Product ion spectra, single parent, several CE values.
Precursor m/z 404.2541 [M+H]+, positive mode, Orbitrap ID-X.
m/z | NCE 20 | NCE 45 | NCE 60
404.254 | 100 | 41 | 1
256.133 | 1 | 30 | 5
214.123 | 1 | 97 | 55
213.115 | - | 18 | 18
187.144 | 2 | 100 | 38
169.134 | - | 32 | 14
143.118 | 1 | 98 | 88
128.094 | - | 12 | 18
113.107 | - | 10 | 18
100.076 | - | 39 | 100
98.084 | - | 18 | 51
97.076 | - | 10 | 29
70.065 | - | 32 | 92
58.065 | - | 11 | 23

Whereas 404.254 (C22H34N3O4+) is the most intense fragment under gentle conditions, 100.076 (C5H10NO+) prevails under harsh ones.
1. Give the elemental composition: C22H33N3O4
2. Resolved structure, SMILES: CCn1c(C)c(C(C)=O)c2cc(OCC(O)CN3CCN(CCO)CC3)ccc21
